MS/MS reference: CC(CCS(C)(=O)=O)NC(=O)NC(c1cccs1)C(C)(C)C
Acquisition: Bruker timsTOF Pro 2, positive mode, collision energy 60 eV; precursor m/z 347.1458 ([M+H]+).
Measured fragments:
abundant [> 30 %]: 97.011 [C5H5S+],111.027 | less abundant [5–30 %]: 69.070 [C5H9+],77.039,81.000 [CH5O2S+],86.096 [C5H12N+],123.027,153.074 [C9H13S+] | low abundance [≤ 5 %]: 62.990 [CH3OS+],67.054 [C5H7+],91.054,99.006,105.070,113.022,119.086,125.042,137.042 [C8H9S+],138.050 [C8H10S+]
CCS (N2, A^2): 178.1
